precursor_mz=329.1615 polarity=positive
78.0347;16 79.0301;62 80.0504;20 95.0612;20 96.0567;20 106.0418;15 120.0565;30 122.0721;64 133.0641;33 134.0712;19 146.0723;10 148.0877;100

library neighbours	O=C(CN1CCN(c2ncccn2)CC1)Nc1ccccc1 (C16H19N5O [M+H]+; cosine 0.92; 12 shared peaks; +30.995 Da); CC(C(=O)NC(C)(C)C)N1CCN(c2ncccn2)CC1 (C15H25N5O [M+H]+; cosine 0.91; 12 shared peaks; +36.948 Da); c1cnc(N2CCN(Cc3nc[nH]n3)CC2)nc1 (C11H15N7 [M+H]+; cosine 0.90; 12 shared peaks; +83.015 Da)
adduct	[M+H]+
candidate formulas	C17H20N4O3 (+2.1 ppm), C14H24N4O3S (-8.2 ppm), C12H18F2N8O (-9.0 ppm), C14H21F5N2O (-9.7 ppm); 43 CHNOPSFCl formulas within 10 ppm
formula	C17H20N4O3
fragments	148.0877 C8H10N3+, 133.0641 C9H9O+, 122.0721 C6H8N3+, 120.0565 C6H6N3+, 79.0301 C4H3N2+
smiles	O=C(O)c1ccccc1OCCN1CCN(c2ncccn2)CC1
instrument	Bruker timsTOF Pro 2
collision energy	60 eV
ccs	176.3
